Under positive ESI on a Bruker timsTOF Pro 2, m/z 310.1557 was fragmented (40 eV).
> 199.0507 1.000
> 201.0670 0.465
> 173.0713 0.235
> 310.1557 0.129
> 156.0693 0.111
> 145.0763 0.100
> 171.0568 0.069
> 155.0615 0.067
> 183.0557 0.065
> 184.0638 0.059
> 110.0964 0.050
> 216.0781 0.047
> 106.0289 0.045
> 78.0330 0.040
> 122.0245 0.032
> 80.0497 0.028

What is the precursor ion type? [M+H]+
Candidate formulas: C11H19N9S (0.0 ppm), C12H25Cl2N5 (-0.9 ppm), C18H19N3O2 (+2.3 ppm), C10H20F5N3O2 (+2.8 ppm); 26 CHNOPSFCl formulas within 10 ppm
State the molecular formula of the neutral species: C18H19N3O2
What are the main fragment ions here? 201.0670 C11H9N2O2+, 199.0507 C11H7N2O2+, 173.0713 C10H9N2O+, 156.0693 C10H8N2+, 145.0763 C9H9N2+
Putative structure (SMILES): O=C(c1cccnc1Oc1cccnc1)N1CC2CCCC2C1
